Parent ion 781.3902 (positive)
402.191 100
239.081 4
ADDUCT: [2M+Na]+
FORMULA: C21H25N5O2
FRAGMENTS: 402.191 C21H25N5NaO2+; 239.081 C14H11N2O2+
SMILES: O=C(NCC(=O)N1CCCc2ccccc21)N1CCN(c2ccccn2)CC1
INSTRUMENT: Bruker timsTOF Pro 2
COLLISION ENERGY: 40 eV
CCS: 279.1
